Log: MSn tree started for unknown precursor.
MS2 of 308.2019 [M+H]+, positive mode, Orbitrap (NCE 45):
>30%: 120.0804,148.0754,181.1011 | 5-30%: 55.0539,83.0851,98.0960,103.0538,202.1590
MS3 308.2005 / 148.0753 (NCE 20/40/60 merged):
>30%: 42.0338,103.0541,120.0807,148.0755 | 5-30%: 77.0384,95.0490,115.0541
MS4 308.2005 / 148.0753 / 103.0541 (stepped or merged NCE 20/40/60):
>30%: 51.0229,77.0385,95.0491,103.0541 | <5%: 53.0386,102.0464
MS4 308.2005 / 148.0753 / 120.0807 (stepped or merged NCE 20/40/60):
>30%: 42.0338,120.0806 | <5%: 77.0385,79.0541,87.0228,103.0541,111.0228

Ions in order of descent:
C21H26NO+, minus C12H16 gives C9H10NO+, minus CH3NO gives C8H7+
C21H26NO+, minus C12H16 gives C9H10NO+, minus CO gives C8H10N+
FORMULA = C21H25NO
SMILES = CC(C(=O)NC1CCCCC1)(c1ccccc1)c1ccccc1
